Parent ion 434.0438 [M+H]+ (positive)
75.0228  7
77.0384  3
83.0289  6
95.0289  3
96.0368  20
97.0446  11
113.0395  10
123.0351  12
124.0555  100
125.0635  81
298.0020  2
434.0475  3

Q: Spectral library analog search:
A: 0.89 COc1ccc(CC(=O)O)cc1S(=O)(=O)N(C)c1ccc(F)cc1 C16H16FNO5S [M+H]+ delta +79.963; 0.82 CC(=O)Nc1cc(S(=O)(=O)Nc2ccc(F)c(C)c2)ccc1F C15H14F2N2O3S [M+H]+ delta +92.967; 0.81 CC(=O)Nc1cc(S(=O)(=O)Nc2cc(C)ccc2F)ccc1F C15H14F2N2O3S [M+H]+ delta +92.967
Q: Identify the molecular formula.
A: C19H13F2N3O3S2
Q: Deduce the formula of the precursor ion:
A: C19H14F2N3O3S2+
Q: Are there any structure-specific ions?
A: 77.0384 = phenyl
Q: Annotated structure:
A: CN(c1ccc(F)cc1)S(=O)(=O)c1ccsc1-c1nc(-c2cccc(F)c2)no1
Q: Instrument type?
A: Orbitrap ID-X, MSn scans merged into one pseudo-MS2
Q: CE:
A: stepped or merged NCE 20/30/40/60
